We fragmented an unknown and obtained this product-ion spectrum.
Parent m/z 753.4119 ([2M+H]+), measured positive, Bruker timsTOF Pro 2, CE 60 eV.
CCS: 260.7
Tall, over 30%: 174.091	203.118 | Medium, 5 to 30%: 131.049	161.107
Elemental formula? C21H24N6O
Identify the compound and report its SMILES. Cc1cccc(C)c1-n1nnnc1CN1CCNC(=O)CC1c1ccccc1
Chemical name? 1-{[1-(2,6-dimethylphenyl)-1H-1,2,3,4-tetrazol-5-yl]methyl}-7-phenyl-1,4-diazepan-5-one
